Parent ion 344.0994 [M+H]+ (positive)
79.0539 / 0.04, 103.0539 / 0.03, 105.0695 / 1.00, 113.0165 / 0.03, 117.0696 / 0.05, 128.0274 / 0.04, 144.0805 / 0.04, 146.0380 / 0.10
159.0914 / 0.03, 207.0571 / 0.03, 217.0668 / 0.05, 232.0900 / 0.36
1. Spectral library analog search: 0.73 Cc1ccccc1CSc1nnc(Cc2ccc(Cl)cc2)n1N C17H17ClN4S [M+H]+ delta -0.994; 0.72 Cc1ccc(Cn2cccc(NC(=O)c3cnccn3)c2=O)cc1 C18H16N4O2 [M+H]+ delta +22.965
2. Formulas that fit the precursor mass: C12H22FNO5S2 (-0.6 ppm), C16H17N5S2 (-1.2 ppm), C15H13N5O5 (+1.3 ppm), C13H21ClF2NO3P (+1.6 ppm); 40 CHNOPSFCl formulas within 5 ppm
3. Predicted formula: C16H17N5S2
4. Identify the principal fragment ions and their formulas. 232.0900 C12H14N3S+; 217.0668 C11H11N3S+; 105.0695 C8H9+
5. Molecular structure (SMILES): CSc1nnc(CSc2ncccn2)n1CCc1ccccc1
6. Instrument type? Orbitrap ID-X
7. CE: NCE 45
